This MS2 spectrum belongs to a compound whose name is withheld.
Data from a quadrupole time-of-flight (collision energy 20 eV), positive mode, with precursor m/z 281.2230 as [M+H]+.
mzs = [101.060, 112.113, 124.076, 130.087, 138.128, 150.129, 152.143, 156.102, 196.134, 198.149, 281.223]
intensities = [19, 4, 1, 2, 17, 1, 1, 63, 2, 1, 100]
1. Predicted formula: C16H28N2O2
2. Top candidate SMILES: N1(C2CC2)CCCC2CN(CCCC(=O)OC)CCC21
